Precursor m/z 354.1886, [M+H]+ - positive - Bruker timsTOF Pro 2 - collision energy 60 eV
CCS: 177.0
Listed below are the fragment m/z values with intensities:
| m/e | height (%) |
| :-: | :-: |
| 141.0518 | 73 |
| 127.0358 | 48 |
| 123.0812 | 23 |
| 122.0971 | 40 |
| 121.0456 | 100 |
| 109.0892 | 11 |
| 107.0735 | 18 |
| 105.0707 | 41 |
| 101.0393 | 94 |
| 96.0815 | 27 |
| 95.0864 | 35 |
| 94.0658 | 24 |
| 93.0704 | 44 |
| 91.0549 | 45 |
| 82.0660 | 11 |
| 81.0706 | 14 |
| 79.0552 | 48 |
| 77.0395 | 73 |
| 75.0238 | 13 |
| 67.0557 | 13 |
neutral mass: 353.1803
precursor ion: C19H26F2NO3+
fragments: 141.0518 C8H7F2+; 127.0358 C7H5F2+; 96.0815 C6H10N+; 95.0864 C7H11+; 93.0704 C7H9+; 82.0660 C5H8N+; 81.0706 C6H9+; 67.0557 C5H7+
formula: C19H25F2NO3
rdbe: 7
groups: amide; benzene ring; aryl fluoride
smiles: CCOC1CC(NC(=O)CCc2cc(F)ccc2F)C12CCOCC2
